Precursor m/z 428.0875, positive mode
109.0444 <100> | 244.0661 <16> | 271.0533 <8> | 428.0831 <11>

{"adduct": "[M+H]+", "formula": "C21H15F2N3O3S", "fragments": "109.0444 C7H6F+", "smiles": "O=S(=O)(NCc1ccc(F)cc1)c1ccccc1-c1nc(-c2ccc(F)cc2)no1", "name": "2-[3-(4-FLUOROPHENYL)-1,2,4-OXADIAZOL-5-YL]-N-[(4-FLUOROPHENYL)METHYL]BENZENE-1-SULFONAMIDE", "instrument": "Orbitrap ID-X", "collision_energy": "NCE 45%"}
